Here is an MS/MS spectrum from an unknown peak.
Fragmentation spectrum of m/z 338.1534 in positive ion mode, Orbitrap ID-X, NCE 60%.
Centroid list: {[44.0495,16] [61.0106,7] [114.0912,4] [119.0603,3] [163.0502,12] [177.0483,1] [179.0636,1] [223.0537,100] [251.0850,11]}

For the [M+H]+ case the neutral comes to 338.1534 - 1.0073 = 337.1461 Da.
Within 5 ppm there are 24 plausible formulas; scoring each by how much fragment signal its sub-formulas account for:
C16H23N3O3S +0.3 ppm, 100%
C9H23N9OS2 -1.7 ppm, 89%
C11H24ClN7OS +2.9 ppm, 89%
C9H20FN9O2S +4.9 ppm, 92%
Consensus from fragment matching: C16H23N3O3S (+0.3 ppm error, RDBE 7).
MS2 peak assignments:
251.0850 C12H15N2O2S+, loss of morpholine (C4H9NO)
223.0537 C10H11N2O2S+, loss of C6H13NO
114.0912 C6H12NO+, loss of C10H12N2O2S
44.0495 C2H6N+, loss of C14H18N2O3S
These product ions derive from CCOC(=O)c1ccc(NC(=S)NCCN2CCOCC2)cc1, molecular formula C16H23N3O3S.
